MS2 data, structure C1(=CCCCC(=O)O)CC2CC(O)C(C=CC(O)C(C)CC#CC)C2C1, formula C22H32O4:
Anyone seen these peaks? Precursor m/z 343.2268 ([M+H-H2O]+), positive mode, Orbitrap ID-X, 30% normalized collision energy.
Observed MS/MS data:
# STRONG [>30%]
121.1009, 159.1167, 145.1009, 105.0695, 119.0852, 183.1169, 107.0852, 157.1010
